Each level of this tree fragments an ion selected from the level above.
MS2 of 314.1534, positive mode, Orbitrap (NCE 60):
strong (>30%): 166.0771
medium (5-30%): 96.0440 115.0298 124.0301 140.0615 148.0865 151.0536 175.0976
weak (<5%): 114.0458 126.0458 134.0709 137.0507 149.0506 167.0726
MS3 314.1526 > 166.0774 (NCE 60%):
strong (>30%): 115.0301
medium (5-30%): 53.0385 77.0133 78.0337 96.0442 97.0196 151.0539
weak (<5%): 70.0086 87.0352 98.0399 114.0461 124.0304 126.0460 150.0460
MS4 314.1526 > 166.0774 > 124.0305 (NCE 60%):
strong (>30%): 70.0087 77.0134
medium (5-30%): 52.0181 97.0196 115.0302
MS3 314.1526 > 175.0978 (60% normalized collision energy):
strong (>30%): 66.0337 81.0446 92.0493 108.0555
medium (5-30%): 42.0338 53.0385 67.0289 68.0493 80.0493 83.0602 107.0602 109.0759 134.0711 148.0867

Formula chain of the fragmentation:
C15H17FN7+ -(C7H8N4)-> C8H9FN3+ -(C3H6)-> C5H3FN3+
C15H17FN7+ -(C6H6FN3)-> C9H11N4+
What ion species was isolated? [M+H]+
Based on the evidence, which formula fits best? C15H16FN7
Predicted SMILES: n1ccc2nc(C)cc(N3CCN(c4ncc(F)cn4)CC3)n12
